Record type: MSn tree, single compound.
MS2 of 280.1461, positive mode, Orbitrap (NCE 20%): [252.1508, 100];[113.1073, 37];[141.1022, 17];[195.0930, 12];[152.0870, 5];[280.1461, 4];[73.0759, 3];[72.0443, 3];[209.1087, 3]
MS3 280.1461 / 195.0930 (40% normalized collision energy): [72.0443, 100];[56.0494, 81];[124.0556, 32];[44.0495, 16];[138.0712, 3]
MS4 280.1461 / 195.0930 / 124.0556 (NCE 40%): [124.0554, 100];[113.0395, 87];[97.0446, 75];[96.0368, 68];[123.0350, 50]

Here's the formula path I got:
C14H19FN3O2+, minus C4H7NO gives C10H12FN2O+, minus C3H5NO gives C7H7FN+
Question: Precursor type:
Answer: [M+H]+
Question: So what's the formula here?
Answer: C14H18FN3O2
Question: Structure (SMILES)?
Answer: CCC1C(=O)NCCN1CC(=O)Nc1cccc(F)c1
